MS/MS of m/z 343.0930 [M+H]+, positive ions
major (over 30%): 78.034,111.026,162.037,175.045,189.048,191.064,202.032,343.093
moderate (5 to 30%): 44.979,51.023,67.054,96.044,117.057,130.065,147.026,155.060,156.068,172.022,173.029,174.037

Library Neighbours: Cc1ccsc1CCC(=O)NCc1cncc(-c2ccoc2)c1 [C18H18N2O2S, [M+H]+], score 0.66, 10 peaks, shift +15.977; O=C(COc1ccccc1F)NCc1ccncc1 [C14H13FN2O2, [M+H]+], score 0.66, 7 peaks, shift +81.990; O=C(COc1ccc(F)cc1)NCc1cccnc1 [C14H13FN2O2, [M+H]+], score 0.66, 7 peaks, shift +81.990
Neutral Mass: 342.0861
Candidate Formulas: C18H18N2OS2 (-1.0 ppm), C11H20Cl2N4O4 (-1.3 ppm), C15H16F2N2O3S (+2.2 ppm), C13H21F2O4PS (-2.6 ppm), C11H15N6O5P (+4.6 ppm); 49 CHNOPSFCl formulas within 5 ppm
Formula: C18H18N2OS2
Smiles: Cc1ccsc1CCC(=O)NCc1ccnc(-c2ccsc2)c1
Instrument: Orbitrap ID-X, MSn scans merged into one pseudo-MS2
Collision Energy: NCE 20/40/45/60 merged
